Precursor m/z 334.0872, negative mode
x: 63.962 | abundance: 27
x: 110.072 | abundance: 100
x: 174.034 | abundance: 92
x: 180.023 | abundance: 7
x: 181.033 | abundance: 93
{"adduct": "[M-H]-", "formula": "C15H17N3O4S", "fragments": "181.033 C9H9O2S-, 174.034 C5H8N3O2S-, 110.072 C5H8N3-", "name": "7-[(1-ethyl-1H-pyrazol-4-yl)sulfamoyl]-2,3-dihydro-1H-indene-5-carboxylic acid", "smiles": "CCn1cc(NS(=O)(=O)c2cc(C(=O)O)cc3c2CCC3)cn1", "instrument": "Bruker timsTOF Pro 2", "collision_energy": "40 eV", "ccs": "179.8"}
